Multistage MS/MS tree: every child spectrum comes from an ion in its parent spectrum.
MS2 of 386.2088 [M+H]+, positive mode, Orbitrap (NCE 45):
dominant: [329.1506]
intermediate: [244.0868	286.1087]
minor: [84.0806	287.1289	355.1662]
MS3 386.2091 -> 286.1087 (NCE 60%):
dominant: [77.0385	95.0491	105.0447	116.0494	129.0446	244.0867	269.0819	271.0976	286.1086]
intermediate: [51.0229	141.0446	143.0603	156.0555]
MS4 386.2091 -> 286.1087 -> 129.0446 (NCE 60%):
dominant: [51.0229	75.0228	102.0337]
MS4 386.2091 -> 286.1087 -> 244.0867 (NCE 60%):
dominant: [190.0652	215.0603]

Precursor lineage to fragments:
C22H24N7+ -(C5H12N2)-> C17H12N5+ -(CH2N2)-> C16H10N3+
What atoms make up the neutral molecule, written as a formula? C22H23N7. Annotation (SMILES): CN1CCN(c2nc(Nc3ccccc3)c3cnn(-c4ccccc4)c3n2)CC1.
